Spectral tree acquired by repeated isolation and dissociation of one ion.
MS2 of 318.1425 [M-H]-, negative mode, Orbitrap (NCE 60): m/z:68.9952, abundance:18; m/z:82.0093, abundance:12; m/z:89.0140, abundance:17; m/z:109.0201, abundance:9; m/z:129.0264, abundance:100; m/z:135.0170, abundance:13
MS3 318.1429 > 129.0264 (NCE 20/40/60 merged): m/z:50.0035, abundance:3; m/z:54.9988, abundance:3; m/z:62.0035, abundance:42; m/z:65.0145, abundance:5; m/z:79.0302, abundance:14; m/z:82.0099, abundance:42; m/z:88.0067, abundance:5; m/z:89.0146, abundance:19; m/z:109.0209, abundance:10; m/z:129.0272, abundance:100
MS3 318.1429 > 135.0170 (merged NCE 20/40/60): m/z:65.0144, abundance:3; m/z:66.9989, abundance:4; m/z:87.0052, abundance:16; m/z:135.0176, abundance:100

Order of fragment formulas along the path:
C14H19F3N3O2- -(C9H16FNO2)-> C5H3F2N2-
C14H19F3N3O2- -(C10H17NO2)-> C4H2F3N2-
- Elemental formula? C14H20F3N3O2
- Which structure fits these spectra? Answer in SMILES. c1cn(CC(=O)NC2CC(C)(C)OC2(C)C)nc1C(F)(F)F
